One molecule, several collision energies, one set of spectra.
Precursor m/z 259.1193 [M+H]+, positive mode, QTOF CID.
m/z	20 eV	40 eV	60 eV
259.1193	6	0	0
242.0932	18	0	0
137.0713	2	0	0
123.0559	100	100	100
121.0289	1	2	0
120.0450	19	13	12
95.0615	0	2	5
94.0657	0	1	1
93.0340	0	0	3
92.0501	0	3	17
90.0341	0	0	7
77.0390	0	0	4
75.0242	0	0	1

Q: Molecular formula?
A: C13H14N4O2
Q: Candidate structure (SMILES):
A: c1(C)c(C(=O)Nc2ccc(C(N)=O)cc2)n[nH]c1C
